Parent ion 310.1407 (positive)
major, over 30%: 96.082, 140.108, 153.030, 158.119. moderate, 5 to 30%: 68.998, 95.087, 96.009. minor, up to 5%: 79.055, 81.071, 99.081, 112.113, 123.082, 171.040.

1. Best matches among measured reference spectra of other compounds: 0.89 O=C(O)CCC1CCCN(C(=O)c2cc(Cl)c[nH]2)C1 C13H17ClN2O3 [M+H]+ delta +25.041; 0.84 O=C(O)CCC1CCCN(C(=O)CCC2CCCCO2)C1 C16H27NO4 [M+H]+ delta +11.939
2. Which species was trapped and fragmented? [M+H]+
3. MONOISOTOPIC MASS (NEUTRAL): 309.1325
4. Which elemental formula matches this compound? C14H19N3O5
5. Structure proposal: Cn1c(=O)[nH]cc(C(=O)N2CCCC(CCC(=O)O)C2)c1=O
6. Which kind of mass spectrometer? Bruker timsTOF Pro 2
7. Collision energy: 40 eV
8. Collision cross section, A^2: 166.6
